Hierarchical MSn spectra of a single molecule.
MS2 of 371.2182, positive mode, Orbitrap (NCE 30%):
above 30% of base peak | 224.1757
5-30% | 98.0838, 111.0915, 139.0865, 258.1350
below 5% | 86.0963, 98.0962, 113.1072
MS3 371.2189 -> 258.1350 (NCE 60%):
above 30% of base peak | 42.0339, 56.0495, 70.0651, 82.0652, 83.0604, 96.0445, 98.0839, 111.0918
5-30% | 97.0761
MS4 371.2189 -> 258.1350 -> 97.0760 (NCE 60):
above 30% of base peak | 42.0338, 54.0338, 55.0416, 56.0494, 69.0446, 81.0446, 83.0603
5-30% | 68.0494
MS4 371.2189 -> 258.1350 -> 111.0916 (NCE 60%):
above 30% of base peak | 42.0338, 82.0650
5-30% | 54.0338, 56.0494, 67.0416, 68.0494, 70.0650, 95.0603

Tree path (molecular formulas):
C19H27N6O2+ -(C6H11NO)-> C13H16N5O+ -(C8H7N3O)-> C5H9N2+
C19H27N6O2+ -(C6H11NO)-> C13H16N5O+ -(C7H5N3O)-> C6H11N2+
adduct	[M+H]+
formula	C19H26N6O2
smiles	O=C(CN1CCN(Cc2nc(-c3ccccn3)no2)CC1)N1CCCCC1
